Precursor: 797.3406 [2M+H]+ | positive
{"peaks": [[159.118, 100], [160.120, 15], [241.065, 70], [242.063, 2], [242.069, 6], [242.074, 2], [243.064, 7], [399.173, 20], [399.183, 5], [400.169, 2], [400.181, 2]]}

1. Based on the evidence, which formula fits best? C22H26N2O3S
2. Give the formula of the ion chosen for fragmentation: C44H53N4O6S2+
3. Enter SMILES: c1c(C(=O)NC2CCc3ccc(C(C)C)cc32)cc2c(c1S(N)(=O)=O)CCC2
4. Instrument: Bruker timsTOF Pro 2
5. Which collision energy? 40 eV
6. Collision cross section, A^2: 285.1
